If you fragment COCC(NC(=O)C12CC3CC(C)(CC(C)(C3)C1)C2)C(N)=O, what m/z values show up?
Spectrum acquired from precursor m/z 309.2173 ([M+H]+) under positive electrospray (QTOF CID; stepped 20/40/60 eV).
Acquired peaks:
[79.054,2.0] [81.070,2.2] [91.054,9.0] [93.070,5.0] [95.086,2.7] [105.070,3.2] [107.086,43.2] [121.101,4.5] [135.117,2.1] [163.149,100.0] [260.165,3.1] [264.196,12.5] [292.191,31.3] [309.216,2.9]
CCS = 176.3
